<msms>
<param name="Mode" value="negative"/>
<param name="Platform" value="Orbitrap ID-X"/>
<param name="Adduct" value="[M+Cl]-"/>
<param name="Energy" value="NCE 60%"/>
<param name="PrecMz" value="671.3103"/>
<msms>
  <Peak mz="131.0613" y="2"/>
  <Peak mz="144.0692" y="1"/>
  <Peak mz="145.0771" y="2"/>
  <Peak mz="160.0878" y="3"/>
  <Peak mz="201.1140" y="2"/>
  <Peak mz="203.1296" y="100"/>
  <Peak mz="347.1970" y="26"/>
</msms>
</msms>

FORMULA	C38H40N10
GROUPS	tertiary amine, benzene ring, imidazole
SMILES	Cc1ccc2nc(CN(CCN(Cc3nc4ccc(C)cc4[nH]3)Cc3nc4ccc(C)cc4[nH]3)Cc3nc4ccc(C)cc4[nH]3)[nH]c2c1
